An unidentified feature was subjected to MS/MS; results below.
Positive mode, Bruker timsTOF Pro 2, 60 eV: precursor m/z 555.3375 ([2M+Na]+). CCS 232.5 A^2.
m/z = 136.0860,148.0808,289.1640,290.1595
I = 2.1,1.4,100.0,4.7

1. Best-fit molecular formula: C13H22N4O2
2. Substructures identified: amide, pyrazole
3. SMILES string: CCc1[nH]nc(NC(=O)CNC(=O)C(C)(C)C)c1C
